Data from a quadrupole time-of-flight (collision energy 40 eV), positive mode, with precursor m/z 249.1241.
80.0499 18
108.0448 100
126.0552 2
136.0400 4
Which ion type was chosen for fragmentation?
[M+H]+
Formula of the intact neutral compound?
C13H16N2O3
Peak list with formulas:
136.0400 C7H6NO2+, 108.0448 C6H6NO+, 80.0499 C5H6N+
Give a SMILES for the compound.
Cc1cc(O)nc(C(=O)N2CC(O)(C3CC3)C2)c1
Title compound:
6-(3-cyclopropyl-3-hydroxyazetidine-1-carbonyl)-4-methylpyridin-2-ol
